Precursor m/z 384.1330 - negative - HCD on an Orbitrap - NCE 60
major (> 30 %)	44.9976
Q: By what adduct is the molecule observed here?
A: [M+HCOO]-
Q: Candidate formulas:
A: C16H22ClN3O3 (-0.5 ppm), C10H23ClN7O2P (+2.5 ppm), C12H23FN3O5P (-3.4 ppm); 22 CHNOPSFCl formulas within 5 ppm
Q: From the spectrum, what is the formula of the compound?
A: C16H22ClN3O3
Q: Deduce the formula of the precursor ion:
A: C17H23ClN3O5-
Q: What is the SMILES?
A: Cc1cc(Cl)ccc1OC(C)C(=O)N1CCCN(C(N)=O)CC1
